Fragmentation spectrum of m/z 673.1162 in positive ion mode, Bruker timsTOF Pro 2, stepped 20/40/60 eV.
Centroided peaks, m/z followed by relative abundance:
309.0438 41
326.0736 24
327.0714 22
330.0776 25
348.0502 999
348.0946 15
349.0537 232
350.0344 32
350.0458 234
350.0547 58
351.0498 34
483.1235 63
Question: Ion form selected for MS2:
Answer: [2M+Na]+
Question: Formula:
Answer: C17H12ClN3O2
